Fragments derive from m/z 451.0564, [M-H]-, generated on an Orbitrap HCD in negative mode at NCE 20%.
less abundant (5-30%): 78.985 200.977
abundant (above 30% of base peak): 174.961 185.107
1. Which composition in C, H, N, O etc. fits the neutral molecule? C20H21ClN2O4S2
2. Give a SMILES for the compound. c1[nH]c2ccccc2c1CCNC1CS(=O)(=O)CC1S(=O)(=O)c1ccc(Cl)cc1
